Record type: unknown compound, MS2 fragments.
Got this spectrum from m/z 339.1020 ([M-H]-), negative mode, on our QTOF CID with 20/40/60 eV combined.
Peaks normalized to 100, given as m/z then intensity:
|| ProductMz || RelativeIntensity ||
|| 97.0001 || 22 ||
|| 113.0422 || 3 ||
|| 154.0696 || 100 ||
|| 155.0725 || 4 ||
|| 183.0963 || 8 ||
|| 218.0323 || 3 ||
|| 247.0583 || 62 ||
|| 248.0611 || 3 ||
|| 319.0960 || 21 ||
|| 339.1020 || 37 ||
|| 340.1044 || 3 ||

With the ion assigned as [M-H]-, the free molecule has mass 339.1020 + 1.0073 = 340.1093.
Mass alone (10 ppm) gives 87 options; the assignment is C13H22F2N2O2S2, error +0.6 ppm, RDBE 3.
Which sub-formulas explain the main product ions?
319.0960 C13H20FN2O2S2-, loss of hydrogen fluoride (FH)
247.0583 C9H15N2O2S2-, loss of C4H6F2
218.0323 C8H12NO2S2-, loss of C5H9F2N
183.0963 C9H15N2S-, loss of C4H6F2O2S
154.0696 C8H12NS-, loss of C5H9F2NO2S
Cleaved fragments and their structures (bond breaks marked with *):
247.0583 *S(=O)(=O)NCCc1nc(C(C)(C)C)cs1
183.0963 *NCCc1nc(C(C)(C)C)cs1
154.0696 *Cc1nc(C(C)(C)C)cs1
Conclusion: N-[2-(4-tert-butyl-1,3-thiazol-2-yl)ethyl]-3,3-difluorobutane-1-sulfonamide, C13H22F2N2O2S2, CC(F)(F)CCS(=O)(=O)NCCc1nc(C(C)(C)C)cs1.
